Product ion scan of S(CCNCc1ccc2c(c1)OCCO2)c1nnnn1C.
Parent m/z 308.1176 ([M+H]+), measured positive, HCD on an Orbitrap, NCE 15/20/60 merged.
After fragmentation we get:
+++ (above 30% of base peak) | 149.059
++ (5-30%) | 121.064,123.044
+ (below 5%) | 91.054,93.070,95.049,105.033,131.049,145.014,308.118
